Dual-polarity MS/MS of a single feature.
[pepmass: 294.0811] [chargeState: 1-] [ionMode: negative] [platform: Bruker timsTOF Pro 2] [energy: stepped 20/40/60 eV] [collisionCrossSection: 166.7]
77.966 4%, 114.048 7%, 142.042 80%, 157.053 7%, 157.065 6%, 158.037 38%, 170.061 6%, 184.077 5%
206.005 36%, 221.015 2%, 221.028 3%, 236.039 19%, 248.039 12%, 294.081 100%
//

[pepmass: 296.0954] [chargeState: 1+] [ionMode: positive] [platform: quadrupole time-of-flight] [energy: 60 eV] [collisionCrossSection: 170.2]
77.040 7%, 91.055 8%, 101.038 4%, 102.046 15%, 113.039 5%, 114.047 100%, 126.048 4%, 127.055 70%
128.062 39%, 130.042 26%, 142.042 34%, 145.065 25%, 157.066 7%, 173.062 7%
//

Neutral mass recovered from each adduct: 295.0884 from 294.0811 as [M-H]-; 295.0881 from 296.0954 as [M+H]+.
State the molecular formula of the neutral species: C14H17NO4S
Give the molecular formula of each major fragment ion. from the [M+H]+ precursor, 145.065 C10H9O+; 142.042 C10H6O+; 128.062 C10H8+; 127.055 C10H7+; 114.047 C9H6+
Name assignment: N-[(2S)-1-hydroxypropan-2-yl]-4-methoxynaphthalene-1-sulfonamide
Give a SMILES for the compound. COc1ccc(S(=O)(=O)NC(C)CO)c2ccccc12
